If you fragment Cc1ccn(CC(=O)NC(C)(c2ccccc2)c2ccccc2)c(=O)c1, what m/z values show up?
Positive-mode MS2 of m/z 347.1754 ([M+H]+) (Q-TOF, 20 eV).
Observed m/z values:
```text
182.0947 [0.04];
181.1024 [0.98];
167.0818 [0.07];
150.0541 [1.00];
122.0600 [0.05];
103.0549 [0.03];
94.0660 [0.02]
```
